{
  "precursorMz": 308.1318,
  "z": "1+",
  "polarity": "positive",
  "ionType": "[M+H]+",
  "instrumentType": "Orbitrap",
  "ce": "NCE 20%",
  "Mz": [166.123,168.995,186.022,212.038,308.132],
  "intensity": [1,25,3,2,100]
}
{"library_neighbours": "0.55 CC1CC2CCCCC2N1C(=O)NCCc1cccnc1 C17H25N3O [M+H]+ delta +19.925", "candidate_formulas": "C6H17ClF3N9 (-0.8 ppm), C16H21NO3S (+1.0 ppm), C14H23F2NS2 (+1.7 ppm), C13H22FNO4S (-2.7 ppm); 14 CHNOPSFCl formulas within 5 ppm", "formula": "C16H21NO3S", "fragments": "168.995 C7H5O3S+", "smiles": "CC1CC2CCCCC2N1C(=O)c1scc2c1OCCO2"}
